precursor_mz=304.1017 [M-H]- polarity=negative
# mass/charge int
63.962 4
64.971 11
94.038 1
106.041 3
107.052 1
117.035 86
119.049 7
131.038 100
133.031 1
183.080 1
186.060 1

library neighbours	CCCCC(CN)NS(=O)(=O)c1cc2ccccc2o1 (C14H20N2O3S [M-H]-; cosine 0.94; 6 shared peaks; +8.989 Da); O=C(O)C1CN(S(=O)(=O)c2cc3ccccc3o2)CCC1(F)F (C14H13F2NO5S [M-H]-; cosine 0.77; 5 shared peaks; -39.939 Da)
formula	C16H19NO3S
fragments	119.049 C8H7O-; 117.035 C8H5O-; 64.971 HO2S-; 63.962 O2S-
smiles	O=S(=O)(NCC1CC1C1CCC1)c1cc2ccccc2o1
instrument	Bruker timsTOF Pro 2
collision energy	40 eV
ccs	175.2
